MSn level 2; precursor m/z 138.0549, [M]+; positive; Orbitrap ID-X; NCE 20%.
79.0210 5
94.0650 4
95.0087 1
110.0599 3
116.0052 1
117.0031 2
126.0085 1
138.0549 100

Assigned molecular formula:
C7H8NO2+
Top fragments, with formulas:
110.0599 C6H8NO+; 94.0650 C6H8N+
Losses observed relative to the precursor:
CO (carbon monoxide) to 110.0599; CO2 (carbon dioxide) to 94.0650
Chemical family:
Pyridinecarboxylic acids and derivatives
Pathway, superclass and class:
Alkaloids > Nicotinic acid alkaloids
Detected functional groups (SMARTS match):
carboxylic acid, pyridine
Which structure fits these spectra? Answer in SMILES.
C[n+]1cccc(C(=O)O)c1
Structure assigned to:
Trigonelline
Which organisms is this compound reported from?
Coffea arabica, Schumanniophyton magnificum, Pisum sativum, Trigonella foenum-graecum and 33 more
